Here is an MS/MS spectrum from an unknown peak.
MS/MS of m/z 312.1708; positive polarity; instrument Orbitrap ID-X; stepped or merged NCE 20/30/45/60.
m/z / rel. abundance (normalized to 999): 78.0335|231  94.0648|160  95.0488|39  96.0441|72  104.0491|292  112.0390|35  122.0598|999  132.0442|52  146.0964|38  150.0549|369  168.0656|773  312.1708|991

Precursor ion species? [M+H]+
Q: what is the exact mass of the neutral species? 311.1634
Report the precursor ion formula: C18H22N3O2+
Annotated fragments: 150.0549 C8H8NO2+, 122.0598 C7H8NO+, 104.0491 C7H6N+, 94.0648 C6H8N+, 78.0335 C5H4N+
State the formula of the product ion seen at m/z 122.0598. C7H8NO+
Lost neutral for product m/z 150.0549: C10H14N2
Which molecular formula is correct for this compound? C18H21N3O2
What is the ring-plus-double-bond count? 10
Detected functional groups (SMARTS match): amide; pyridine; pyrrolidine
Give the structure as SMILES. CCOc1cccnc1C(=O)N1CCC(Cc2ccncc2)C1
